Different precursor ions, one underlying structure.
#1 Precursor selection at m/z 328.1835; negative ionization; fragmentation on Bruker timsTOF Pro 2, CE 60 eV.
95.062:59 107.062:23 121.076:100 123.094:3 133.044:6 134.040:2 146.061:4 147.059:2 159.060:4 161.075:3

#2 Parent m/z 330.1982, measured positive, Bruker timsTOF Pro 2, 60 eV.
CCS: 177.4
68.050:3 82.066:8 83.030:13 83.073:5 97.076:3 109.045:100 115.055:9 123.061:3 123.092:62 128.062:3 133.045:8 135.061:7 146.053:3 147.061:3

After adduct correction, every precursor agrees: 329.1908 from 328.1835 as [M-H]-; 329.1909 from 330.1982 as [M+H]+.
- Which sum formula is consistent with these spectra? C19H24FN3O
- Which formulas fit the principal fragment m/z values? from the [M-H]- precursor, 161.075 C11H10F-, 159.060 C11H8F-, 133.044 C9H6F-, 121.076 C7H9N2-, 107.062 C6H7N2-
- SMILES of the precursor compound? O=C(NCC1(Cc2ccc(F)cc2)CC1)C(C)c1c(C)n[nH]c1C
